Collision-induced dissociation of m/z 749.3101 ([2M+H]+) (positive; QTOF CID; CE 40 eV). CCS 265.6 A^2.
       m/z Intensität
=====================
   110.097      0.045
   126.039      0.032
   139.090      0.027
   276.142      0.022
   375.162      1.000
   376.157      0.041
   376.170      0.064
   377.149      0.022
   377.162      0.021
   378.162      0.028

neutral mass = 374.1525
formula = C17H22N6O2S
name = N-{6-azaspiro[2.5]octan-1-yl}-1-(carbamoylmethyl)-N-[(thiophen-3-yl)methyl]-1H-1,2,3-triazole-4-carboxamide
smiles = NC(=O)Cn1cc(C(=O)N(Cc2ccsc2)C2CC23CCNCC3)nn1
